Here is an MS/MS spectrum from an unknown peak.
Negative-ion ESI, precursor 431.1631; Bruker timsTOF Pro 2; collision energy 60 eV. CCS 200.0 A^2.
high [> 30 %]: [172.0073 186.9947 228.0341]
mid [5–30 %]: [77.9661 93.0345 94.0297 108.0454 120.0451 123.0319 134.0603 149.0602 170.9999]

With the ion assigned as [M-H]-, the free molecule has mass 431.1631 + 1.0073 = 432.1704.
Formula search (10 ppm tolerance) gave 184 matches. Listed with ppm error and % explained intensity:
C18H22ClFN10 +0.5 ppm, 100%
C14H23F2N10O2P -1.7 ppm, 100%
C15H23ClF2N10O -2.1 ppm, 100%
C22H28N2O5S -3.5 ppm, 100%
Fragment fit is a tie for C22H28N2O5S and C18H22ClFN10. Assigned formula C22H28N2O5S (-3.5 ppm, RDBE 10).
Assigned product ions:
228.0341 C9H10NO4S-, loss of C13H17NO
186.9947 C6H5NO4S-, loss of C16H22NO
172.0073 C6H6NO3S-, loss of C16H21NO2
149.0602 C9H9O2-, loss of C13H18N2O3S
93.0345 C6H5O-, loss of C16H22N2O4S
77.9661 NO2S-, loss of C22H27NO3
Annotated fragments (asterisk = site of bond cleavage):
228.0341 *NS(=O)(=O)c1cccc2c1OCCCO2
149.0602 *c1cccc2c1OCCCO2
77.9661 *NS(*)(=O)=O
Conclusion: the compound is O=S(=O)(NCc1ccccc1CN1CCC(O)CC1)c1cccc2c1OCCCO2, formula C22H28N2O5S.
